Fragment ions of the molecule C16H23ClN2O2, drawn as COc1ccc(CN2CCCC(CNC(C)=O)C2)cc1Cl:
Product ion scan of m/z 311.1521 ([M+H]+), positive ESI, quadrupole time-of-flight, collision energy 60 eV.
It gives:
77.039 100
91.054 5
105.034 49
112.008 4
140.003 2
155.026 65
